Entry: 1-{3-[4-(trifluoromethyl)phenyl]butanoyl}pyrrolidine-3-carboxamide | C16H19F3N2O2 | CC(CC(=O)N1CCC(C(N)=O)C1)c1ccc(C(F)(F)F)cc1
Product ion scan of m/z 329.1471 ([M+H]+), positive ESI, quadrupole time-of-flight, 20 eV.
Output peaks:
Strong (>30%) | 115.087 [C5H11N2O+]	309.141 [C16H19F2N2O2+]	329.148 [C16H20F3N2O2+]
Medium (5-30%) | 98.061 [C5H8NO+]	173.058 [C9H8F3+]	289.135 [C16H18FN2O2+]	312.121 [C16H17F3NO2+]
Weak (<5%) | 70.066 [C4H8N+]	86.061 [C4H8NO+]	187.073 [C10H10F3+]	269.130 [C16H17N2O2+]
CCS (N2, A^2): 174.2
